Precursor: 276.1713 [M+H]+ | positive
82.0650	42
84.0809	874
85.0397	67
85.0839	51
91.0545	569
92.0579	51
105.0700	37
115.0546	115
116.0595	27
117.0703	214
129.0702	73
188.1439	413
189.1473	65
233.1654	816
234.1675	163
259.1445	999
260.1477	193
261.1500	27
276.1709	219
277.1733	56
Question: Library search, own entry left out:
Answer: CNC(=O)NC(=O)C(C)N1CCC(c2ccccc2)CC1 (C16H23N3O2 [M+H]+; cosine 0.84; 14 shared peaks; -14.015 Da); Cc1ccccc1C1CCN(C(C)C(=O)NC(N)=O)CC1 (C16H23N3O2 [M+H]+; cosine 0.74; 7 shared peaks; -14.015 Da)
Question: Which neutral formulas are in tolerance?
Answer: C12H22FN3O3 (-1.8 ppm), C15H21N3O2 (+2.3 ppm), C10H22ClN7 (+5.5 ppm), C8H18FN9O (+8.0 ppm), C12H25N3O2S (-9.9 ppm); 9 CHNOPSFCl formulas within 10 ppm
Question: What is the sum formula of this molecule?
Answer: C15H21N3O2
Question: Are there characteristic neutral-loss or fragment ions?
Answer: 91.0545 = benzyl/tropylium
Question: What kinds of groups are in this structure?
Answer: amide; imide; tertiary amine; urea; benzene ring; pyrrolidine
Question: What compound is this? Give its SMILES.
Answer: NC(=O)NC(=O)CN1CCCC1CCc1ccccc1
Question: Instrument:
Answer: Bruker timsTOF Pro 2
Question: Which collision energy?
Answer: 20/40/60 eV combined
Question: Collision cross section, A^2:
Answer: 162.6
